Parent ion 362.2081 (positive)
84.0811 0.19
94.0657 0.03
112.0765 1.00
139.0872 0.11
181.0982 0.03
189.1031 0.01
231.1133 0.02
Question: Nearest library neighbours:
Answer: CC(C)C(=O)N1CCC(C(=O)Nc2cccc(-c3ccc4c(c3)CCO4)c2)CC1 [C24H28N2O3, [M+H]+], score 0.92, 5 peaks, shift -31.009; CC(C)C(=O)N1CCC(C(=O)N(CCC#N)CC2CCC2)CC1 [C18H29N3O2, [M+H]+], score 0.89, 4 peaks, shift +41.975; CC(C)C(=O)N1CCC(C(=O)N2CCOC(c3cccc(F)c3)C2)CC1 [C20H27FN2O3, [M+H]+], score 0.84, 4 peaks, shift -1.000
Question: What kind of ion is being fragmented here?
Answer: [M+H]+
Question: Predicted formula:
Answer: C19H27N3O4
Question: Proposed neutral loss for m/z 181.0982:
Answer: C10H15NO2
Question: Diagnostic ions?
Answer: 84.0811 = tetrahydropyridinium (piperidine type)
Question: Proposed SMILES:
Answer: COc1ccc(NC(=O)C2CCN(C(=O)C(C)C)CC2)cc1NC(C)=O
Question: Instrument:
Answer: Bruker timsTOF Pro 2
Question: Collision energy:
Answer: 40 eV
Question: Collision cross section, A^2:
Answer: 182.8
